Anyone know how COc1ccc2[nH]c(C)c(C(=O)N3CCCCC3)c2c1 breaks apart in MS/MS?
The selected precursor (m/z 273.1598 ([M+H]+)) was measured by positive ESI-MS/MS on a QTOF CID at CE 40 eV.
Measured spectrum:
major (above 30% of base peak): 173.0477, 188.0710
moderate (5-30%): 69.0702, 112.0761, 145.0525, 160.0763
minor (below 5%): 84.0810, 86.0966, 117.0573
